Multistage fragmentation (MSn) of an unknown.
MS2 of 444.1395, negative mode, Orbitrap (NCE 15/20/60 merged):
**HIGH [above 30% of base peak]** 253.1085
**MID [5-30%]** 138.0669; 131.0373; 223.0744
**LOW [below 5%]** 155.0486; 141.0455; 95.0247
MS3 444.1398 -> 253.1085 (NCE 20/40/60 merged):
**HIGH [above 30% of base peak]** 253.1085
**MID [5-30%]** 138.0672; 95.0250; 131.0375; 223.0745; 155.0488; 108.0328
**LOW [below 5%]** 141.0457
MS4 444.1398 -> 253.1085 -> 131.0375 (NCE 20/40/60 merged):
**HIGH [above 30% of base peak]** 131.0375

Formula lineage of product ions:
C20H17F3N7O2- -(C6H4F3N3O)-> C14H13N4O- -(C6H8N3)-> C8H5NO-
1. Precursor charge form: [M-H]-
2. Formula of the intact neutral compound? C20H18F3N7O2
3. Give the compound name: Acrizanib
4. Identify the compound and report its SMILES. CNCc1cc(Oc2ccc3c(ccn3C(=O)Nc3cc(C(F)(F)F)n(C)n3)c2)ncn1
